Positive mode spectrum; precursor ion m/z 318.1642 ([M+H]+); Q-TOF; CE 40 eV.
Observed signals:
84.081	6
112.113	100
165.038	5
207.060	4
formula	C17H23N3OS
smiles	CCN(Cc1nnc(-c2cc3c(s2)CCCC3)o1)CC1CC1
